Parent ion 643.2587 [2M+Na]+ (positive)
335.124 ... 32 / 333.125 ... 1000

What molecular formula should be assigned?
C15H22N2O3S
MS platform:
Bruker timsTOF Pro 2
Which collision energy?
40 eV
CCS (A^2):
243.5
